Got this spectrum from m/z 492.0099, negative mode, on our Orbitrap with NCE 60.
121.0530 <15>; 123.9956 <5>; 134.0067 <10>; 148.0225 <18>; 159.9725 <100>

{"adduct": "[M+Cl]-", "neutral_mass": "457.0419", "formula": "C22H17Cl2N3O2S", "smiles": "Cc1cc(OCc2nc3ccccc3s2)ccc1NC(=O)Nc1ccc(Cl)c(Cl)c1", "name": "diflapolin"}
